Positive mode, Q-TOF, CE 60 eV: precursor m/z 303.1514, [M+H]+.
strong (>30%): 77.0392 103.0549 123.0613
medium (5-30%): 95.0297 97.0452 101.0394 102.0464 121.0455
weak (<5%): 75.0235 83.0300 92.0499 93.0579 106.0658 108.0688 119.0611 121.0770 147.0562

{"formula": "C17H19FN2O2", "smiles": "COCC(=O)Nc1cccc(NCc2cc(F)ccc2C)c1"}
